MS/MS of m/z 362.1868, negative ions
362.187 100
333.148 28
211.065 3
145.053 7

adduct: [M-H]-
neutral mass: 363.1947
formula: C22H25N3O2
smiles: CCOc1cccc2[nH]cc(CC(=O)NCC3(c4ccccn4)CCC3)c12
instrument: Orbitrap ID-X
collision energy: 20% (normalized)
